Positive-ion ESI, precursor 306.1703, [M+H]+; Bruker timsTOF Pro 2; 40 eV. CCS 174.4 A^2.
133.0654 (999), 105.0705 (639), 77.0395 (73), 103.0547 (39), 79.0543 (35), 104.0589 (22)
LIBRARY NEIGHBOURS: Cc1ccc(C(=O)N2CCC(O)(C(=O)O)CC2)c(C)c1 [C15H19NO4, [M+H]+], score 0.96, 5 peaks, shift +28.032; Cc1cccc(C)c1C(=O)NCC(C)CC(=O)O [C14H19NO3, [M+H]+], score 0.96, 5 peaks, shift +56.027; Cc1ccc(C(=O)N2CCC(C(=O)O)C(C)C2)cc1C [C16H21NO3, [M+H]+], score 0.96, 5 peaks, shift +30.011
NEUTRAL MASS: 305.1627
FORMULA: C17H23NO4
PRECURSOR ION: C17H24NO4+
FRAGMENTS: 133.0654 C9H9O+; 105.0705 C8H9+; 77.0395 C6H5+
NAME: 3-[(2,5-dimethylphenyl)formamido]-2-(oxan-4-yl)propanoic acid
SMILES: C1CC(C(CNC(=O)c2cc(C)ccc2C)C(=O)O)CCO1
